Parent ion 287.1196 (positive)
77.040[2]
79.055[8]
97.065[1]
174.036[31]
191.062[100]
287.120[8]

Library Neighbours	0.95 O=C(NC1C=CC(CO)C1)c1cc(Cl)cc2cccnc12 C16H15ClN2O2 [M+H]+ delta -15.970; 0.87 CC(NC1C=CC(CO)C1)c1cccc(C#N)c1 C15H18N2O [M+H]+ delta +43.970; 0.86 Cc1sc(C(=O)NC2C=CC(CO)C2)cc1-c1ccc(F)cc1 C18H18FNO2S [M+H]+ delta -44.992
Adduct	[M+H]+
Formula	C16H15FN2O2
Precursor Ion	C16H16FN2O2+
Fragments	191.062 C10H8FN2O+, 174.036 C10H5FNO+
Smiles	O=C(NC1C=CC(CO)C1)c1cc(F)cc2cccnc12
Instrument	Bruker timsTOF Pro 2
Collision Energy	20 eV
Ccs	163.3
